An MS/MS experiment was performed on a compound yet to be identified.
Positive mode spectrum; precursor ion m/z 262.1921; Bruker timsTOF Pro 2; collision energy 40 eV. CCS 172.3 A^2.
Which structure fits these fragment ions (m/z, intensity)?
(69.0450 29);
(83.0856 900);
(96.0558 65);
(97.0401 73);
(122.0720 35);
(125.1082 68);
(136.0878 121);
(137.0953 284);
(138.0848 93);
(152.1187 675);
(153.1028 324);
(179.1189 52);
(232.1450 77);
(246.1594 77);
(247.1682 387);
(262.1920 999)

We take [M+H]+, so the intact neutral weighs 262.1921 - 1.0073 = 261.1848 Da.
Formula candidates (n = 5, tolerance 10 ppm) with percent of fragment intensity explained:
C12H24FN3O2 -1.7 ppm, 53%
C15H23N3O +2.7 ppm, 97%
C13H28NO2P -3.6 ppm, 85%
C14H28ClNO -4.3 ppm, 48%
C8H20FN9 +8.6 ppm, 90%
Since C15H23N3O explains more fragment intensity than any rival, it was chosen (+2.7 ppm, RDBE 6).
The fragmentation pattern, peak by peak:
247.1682 C14H21N3O+, loss of a methyl radical (CH3)
232.1450 C13H18N3O+, loss of C2H6
152.1187 C8H14N3+, loss of C7H10O
136.0878 C7H10N3+, loss of C8H14O
83.0856 C6H11+, loss of C9H13N3O
ID: CC1(C(=O)Nc2cnc(C(C)(C)C)nc2)CCCC1  FORMULA: C15H23N3O
